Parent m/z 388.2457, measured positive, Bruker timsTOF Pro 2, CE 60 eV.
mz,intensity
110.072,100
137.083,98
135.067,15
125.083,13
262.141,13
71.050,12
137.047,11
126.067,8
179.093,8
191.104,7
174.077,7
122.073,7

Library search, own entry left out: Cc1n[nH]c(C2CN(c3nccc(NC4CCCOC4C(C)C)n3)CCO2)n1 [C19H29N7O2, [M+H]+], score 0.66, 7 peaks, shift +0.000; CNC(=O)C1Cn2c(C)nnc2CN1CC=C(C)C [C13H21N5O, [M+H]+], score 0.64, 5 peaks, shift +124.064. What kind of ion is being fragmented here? [M+H]+. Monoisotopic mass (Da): 387.2383. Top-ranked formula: C19H29N7O2. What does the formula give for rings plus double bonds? 9. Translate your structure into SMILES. Cc1n[nH]c(C2CN(c3cc(NC4CCCOC4C(C)C)ncn3)CCO2)n1. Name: 6-[2-(3-methyl-1H-1,2,4-triazol-5-yl)morpholin-4-yl]-N-[2-(propan-2-yl)oxan-3-yl]pyrimidin-4-amine.
